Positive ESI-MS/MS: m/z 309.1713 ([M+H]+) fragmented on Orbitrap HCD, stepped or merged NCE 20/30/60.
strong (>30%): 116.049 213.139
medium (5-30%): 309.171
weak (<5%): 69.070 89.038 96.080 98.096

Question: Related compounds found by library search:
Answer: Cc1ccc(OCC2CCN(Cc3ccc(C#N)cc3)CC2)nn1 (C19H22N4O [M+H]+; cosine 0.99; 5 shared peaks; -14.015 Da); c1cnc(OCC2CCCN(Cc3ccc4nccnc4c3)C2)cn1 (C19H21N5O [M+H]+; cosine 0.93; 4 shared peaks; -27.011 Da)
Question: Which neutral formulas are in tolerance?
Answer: C18H20N4O (+1.0 ppm), C8H18F2N10O (+2.3 ppm), C15H21FN4O2 (-2.7 ppm), C10H24N6O3S (+3.1 ppm), C16H25N2O2P (-4.4 ppm); 12 CHNOPSFCl formulas within 5 ppm
Question: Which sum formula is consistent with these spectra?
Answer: C18H20N4O
Question: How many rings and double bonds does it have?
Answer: 11
Question: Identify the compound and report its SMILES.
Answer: N#Cc1cccc(CN2CCC(COc3ncccn3)CC2)c1
Question: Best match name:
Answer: 3-({4-[(pyrimidin-2-yloxy)methyl]piperidin-1-yl}methyl)benzonitrile
